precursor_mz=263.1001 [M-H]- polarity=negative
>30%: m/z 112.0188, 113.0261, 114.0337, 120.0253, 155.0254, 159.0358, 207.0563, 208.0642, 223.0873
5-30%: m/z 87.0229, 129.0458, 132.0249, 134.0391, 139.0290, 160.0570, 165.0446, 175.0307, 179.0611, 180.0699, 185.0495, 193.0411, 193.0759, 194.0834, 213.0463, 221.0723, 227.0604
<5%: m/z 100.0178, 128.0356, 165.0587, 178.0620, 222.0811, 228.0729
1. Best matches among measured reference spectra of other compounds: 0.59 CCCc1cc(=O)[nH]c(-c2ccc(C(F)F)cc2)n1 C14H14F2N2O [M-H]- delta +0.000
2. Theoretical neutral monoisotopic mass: 264.1074
3. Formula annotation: C14H14F2N2O
4. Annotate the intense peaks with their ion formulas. 223.0873 C14H11N2O-; 208.0642 C13H8N2O-; 207.0563 C13H7N2O-
5. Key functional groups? benzene ring; pyrimidine
6. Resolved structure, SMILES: CCc1nc(-c2ccc(C(F)F)cc2)[nH]c(=O)c1C
7. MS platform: Bruker timsTOF Pro 2
8. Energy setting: 60 eV
9. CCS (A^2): 172.1
